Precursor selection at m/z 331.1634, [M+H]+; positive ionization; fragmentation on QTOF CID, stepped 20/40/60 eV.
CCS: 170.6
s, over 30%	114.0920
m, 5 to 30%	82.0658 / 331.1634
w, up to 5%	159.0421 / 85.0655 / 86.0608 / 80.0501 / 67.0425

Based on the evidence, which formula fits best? C16H21F3N2O2
Structure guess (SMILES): COCC1(C(=O)N(C)Cc2ccccc2C(F)(F)F)CCCN1
